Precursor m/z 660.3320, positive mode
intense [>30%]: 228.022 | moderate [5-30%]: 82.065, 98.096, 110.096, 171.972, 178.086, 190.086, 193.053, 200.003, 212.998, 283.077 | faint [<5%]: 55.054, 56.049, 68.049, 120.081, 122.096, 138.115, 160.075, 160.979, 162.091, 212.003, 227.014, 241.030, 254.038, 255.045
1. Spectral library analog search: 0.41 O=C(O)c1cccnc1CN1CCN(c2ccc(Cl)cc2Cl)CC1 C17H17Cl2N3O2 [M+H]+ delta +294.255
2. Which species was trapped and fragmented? [M+H]+
3. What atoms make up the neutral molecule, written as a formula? C36H51Cl2N3O4
4. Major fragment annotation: 190.086 C11H12NO2+; 178.086 C10H12NO2+; 110.096 C7H12N+
5. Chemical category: Piperazines
6. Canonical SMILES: N1(COC(=O)CCCCCCCCCCC)C(=O)CCc2ccc(OCCCCN3CCN(c4cccc(Cl)c4Cl)CC3)cc21
7. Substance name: Aripiprazole lauroxil
8. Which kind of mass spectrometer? Orbitrap ID-X
9. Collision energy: NCE 60
